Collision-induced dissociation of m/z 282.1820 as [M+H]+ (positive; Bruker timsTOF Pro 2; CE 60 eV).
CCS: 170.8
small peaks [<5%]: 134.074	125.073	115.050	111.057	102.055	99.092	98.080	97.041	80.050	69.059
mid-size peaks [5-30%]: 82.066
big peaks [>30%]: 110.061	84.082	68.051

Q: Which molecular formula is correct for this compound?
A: C14H23N3O3
Q: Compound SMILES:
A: CCOC(=O)NC1CCCN(Cc2c(C)noc2C)C1
